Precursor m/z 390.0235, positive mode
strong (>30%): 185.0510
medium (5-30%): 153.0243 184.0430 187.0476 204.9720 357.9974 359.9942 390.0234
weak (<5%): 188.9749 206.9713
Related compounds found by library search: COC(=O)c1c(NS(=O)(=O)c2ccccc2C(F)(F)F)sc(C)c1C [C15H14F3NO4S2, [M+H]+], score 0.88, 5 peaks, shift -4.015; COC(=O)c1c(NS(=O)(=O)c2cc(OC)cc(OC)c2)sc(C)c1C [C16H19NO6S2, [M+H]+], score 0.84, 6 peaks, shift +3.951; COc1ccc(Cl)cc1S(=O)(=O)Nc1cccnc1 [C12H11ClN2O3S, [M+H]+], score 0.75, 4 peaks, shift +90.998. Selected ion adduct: [M+H]+. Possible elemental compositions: C15H16ClNO5S2 (+1.0 ppm), C12H14ClF2NO7S (+3.8 ppm), C10H17Cl2F4N3S2 (-3.8 ppm), C14H5F2N7O3S (+5.0 ppm); 188 CHNOPSFCl formulas within 10 ppm. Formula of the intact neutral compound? C15H16ClNO5S2. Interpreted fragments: 357.9974 C14H13ClNO4S2+; 185.0510 C8H11NO2S+; 184.0430 C8H10NO2S+. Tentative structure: O(C)c1ccc(S(=O)(=O)Nc2sc(C)c(C)c2C(=O)OC)cc1Cl. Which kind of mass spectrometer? Bruker timsTOF Pro 2. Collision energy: 20 eV. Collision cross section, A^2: 180.7.
